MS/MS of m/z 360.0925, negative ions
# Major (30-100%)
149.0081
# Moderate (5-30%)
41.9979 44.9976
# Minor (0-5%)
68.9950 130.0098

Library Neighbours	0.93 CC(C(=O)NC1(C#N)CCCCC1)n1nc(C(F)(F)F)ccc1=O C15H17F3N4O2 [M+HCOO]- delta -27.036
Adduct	[M+HCOO]-
Formula	C12H12F3N5O2
Fragments	41.9979 CNO-
Diagnostic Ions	41.9979 = cyanate
Rdbe	8
Smiles	CC(C(=O)Nc1cnn(C)c1)n1nc(C(F)(F)F)ccc1=O
Instrument	Orbitrap ID-X
Collision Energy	NCE 60
